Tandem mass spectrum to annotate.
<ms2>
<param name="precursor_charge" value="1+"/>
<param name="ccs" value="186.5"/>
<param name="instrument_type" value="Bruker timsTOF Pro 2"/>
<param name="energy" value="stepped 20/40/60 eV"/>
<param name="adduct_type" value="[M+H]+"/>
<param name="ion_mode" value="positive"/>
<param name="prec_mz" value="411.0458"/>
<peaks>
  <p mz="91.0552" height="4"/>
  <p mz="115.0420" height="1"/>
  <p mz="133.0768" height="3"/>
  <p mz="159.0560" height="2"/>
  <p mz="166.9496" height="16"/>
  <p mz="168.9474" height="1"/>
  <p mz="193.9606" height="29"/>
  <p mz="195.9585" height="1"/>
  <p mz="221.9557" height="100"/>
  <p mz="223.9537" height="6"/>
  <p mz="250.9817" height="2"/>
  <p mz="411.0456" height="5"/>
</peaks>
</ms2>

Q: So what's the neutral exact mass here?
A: 410.0378
Q: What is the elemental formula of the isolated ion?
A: C19H16BrN4O2+
Q: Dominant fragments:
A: 221.9557 C9H5BrNO+; 193.9606 C8H5BrN+; 91.0552 C7H7+
Q: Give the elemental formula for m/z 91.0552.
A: C7H7+
Q: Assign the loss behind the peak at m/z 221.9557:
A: C10H11N3O
Q: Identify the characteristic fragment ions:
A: 91.0552 = benzyl/tropylium
Q: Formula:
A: C19H15BrN4O2
Q: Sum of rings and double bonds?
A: 14
Q: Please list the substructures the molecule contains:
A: amide, benzene ring, indole, aryl bromide
Q: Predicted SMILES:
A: O=C(NCc1nc(Cc2ccccc2)no1)c1[nH]c2ccccc2c1Br
